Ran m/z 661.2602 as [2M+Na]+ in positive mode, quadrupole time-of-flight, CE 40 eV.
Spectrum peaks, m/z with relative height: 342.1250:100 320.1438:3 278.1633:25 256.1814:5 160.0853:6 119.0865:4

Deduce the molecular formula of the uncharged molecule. C16H21N3O2S. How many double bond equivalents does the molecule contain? 8. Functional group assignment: sulfone; benzene ring. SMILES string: Cc1ccc(CS(=O)(=O)c2nnc3n2CCCCC3)cc1C.
